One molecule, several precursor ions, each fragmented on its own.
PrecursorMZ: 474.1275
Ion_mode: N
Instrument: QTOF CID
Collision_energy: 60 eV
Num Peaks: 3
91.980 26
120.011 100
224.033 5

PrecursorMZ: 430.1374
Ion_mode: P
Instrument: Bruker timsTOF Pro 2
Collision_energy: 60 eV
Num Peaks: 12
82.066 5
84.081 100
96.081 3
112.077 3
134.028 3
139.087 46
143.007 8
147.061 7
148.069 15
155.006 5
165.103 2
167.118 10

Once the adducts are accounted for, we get 429.1293 from 474.1275 as [M+HCOO]-, 429.1301 from 430.1374 as [M+H]+.
formula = C19H25ClFN3O3S
fragments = from the [M+H]+ precursor, 167.118 C9H15N2O+, 148.069 C10H9F+, 147.061 C10H8F+, 143.007 C7H5ClF+, 84.081 C5H10N+
smiles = O=C(NCC1(c2ccc(F)cc2Cl)CC1)N1CCCC(N2CCCS2(=O)=O)C1
